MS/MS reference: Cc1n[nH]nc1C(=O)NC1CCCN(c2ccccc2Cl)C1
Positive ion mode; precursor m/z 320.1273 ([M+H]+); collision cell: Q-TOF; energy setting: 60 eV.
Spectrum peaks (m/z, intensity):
138.011 999 C7H5ClN+
111.000 679 C6H4Cl+
140.026 351 C7H7ClN+
130.065 306 C9H8N+
152.027 302 C8H7ClN+
118.065 214 C8H8N+
144.081 164 C10H10N+
166.043 152 C9H9ClN+
117.058 131 C8H7N+
164.026 117 C9H7ClN+
194.074 110 C11H13ClN+
110.035 105 C4H4N3O+
158.097 93 C11H12N+
77.039 92 C6H5+
75.024 63 C6H3+
178.042 55 C10H9ClN+
143.073 48 C10H9N+
91.054 48
84.081 35 C5H10N+
